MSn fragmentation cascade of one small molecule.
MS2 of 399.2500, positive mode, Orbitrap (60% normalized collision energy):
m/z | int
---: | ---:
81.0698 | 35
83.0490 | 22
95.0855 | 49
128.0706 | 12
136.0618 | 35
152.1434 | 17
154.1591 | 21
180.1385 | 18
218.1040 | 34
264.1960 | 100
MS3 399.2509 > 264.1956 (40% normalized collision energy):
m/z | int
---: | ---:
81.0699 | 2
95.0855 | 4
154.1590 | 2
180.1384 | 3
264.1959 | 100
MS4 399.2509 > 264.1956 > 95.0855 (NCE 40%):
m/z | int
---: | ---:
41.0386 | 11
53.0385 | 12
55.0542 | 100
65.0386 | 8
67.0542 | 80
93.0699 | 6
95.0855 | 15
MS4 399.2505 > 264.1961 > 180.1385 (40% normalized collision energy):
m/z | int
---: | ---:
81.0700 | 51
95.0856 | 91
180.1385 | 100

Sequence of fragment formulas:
C21H31N6O2+ -(C5H5N5)-> C16H26NO2+ -(C9H15NO2)-> C7H11+
C21H31N6O2+ -(C5H5N5)-> C16H26NO2+ -(C5H8O)-> C11H18NO+
Q: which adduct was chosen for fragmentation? [M+H]+. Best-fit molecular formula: C21H30N6O2. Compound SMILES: C1CCC2(CC1)CCCN(C(=O)C1CCC(Cn3cnc4c(N)ncnc43)O1)C2. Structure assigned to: rac-9-{[(2R,5S)-5-{2-azaspiro[5.5]undecane-2-carbonyl}oxolan-2-yl]methyl}-9H-purin-6-amine.
